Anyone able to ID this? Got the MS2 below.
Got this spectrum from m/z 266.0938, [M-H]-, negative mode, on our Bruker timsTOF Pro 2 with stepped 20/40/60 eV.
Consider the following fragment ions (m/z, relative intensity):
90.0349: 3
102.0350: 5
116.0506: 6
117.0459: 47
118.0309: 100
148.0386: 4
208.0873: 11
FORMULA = C15H13N3O2
SMILES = c1cccc(C#N)c1OCC(=O)NCc1cccnc1
NAME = 2-(2-cyanophenoxy)-N-[(pyridin-3-yl)methyl]acetamide
